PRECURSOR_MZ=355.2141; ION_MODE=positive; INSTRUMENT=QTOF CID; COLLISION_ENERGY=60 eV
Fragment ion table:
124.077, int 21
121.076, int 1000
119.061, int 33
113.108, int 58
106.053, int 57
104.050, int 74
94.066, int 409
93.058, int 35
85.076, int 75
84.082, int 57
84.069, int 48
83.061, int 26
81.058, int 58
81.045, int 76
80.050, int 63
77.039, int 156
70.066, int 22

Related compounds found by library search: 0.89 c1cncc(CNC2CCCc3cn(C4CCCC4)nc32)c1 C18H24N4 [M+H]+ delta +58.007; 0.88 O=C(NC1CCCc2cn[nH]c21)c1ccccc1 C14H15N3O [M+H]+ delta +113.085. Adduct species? [M+H]+. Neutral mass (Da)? 354.2056. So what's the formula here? C20H26N4O2. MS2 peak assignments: 121.076 C7H9N2+; 94.066 C6H8N+; 85.076 C4H9N2+; 81.045 C4H5N2+; 77.039 C6H5+. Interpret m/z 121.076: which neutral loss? C13H18N2O2. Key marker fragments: 77.039 = phenyl. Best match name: 5-[4-(2-phenoxyethyl)piperazine-1-carbonyl]-4,5,6,7-tetrahydro-1H-indazole. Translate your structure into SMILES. O=C(C1CCc2[nH]ncc2C1)N1CCN(CCOc2ccccc2)CC1.
